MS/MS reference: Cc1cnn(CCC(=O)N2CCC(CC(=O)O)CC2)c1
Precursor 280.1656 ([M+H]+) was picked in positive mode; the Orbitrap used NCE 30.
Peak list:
strong (>30%): 137.071 198.112
medium (5-30%): 55.018 83.060 126.091 144.102 180.102
